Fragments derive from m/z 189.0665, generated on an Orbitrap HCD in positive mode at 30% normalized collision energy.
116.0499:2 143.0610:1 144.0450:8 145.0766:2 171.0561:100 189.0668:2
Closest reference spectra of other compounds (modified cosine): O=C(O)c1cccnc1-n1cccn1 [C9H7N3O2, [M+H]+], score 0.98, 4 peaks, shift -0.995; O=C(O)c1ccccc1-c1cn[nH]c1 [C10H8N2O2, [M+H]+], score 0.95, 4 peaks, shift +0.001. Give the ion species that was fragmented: [M+H]+. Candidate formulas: C5H11F3N2S (-1.5 ppm), C7H9FN2O3 (-2.6 ppm), C10H8N2O2 (+3.4 ppm). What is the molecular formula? C10H8N2O2. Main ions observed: 171.0561 C10H7N2O+. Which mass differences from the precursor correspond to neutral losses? H2O (water) to 171.0561. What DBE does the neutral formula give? 8. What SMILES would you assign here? O=C(O)c1cn[nH]c1-c1ccccc1.
